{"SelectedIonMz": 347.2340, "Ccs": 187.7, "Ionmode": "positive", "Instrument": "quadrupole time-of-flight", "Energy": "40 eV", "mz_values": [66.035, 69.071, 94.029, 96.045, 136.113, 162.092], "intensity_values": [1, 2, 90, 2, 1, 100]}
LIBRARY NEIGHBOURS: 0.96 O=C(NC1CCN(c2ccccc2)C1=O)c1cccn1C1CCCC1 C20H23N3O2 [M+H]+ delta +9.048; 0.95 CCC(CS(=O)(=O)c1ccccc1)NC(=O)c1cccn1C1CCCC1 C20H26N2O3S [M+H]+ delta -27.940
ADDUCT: [M+H]+
FORMULA: C20H30N2O3
FRAGMENTS: 162.092 C10H12NO+, 94.029 C5H4NO+
GROUPS: amide
SMILES: CCOC1CC(NC(=O)c2cccn2C2CCCC2)C12CCOCC2
NAME: 1-cyclopentyl-N-[(1R,3R)-3-ethoxy-7-oxaspiro[3.5]nonan-1-yl]-1H-pyrrole-2-carboxamide
